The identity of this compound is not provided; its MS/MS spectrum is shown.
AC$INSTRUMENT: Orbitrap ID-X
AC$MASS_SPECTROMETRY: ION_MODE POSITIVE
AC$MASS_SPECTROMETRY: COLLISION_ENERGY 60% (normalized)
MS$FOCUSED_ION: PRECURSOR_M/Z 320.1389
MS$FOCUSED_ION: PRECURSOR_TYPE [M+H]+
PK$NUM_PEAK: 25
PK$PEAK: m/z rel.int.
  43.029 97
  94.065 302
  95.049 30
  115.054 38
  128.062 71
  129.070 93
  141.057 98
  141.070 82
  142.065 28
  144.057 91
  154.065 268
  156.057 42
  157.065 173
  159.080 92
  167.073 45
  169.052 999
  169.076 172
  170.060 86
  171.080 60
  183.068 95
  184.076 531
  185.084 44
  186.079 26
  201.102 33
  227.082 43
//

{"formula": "C19H17N3O2", "groups": "methoxy; urea; benzene ring", "smiles": "COc1ccc2ccccc2c1C=NNC(=O)Nc1ccccc1"}
